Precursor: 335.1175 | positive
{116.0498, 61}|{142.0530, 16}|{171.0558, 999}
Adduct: [M+H]+
Give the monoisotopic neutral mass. 334.1100
Formulas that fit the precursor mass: C15H18N4O3S (+0.8 ppm), C10H18F4N4O2S (+4.7 ppm), C9H20F2N4O5S (-6.1 ppm); 75 CHNOPSFCl formulas within 10 ppm
Empirical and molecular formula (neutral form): C15H18N4O3S
Proposed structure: NS(=O)(=O)C1CCCN(C(=O)c2ccn(-c3ccccc3)n2)C1
Name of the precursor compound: 1-(1-phenyl-1H-pyrazole-3-carbonyl)piperidine-3-sulfonamide
Instrument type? Bruker timsTOF Pro 2
Which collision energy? 40 eV
CCS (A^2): 173.7
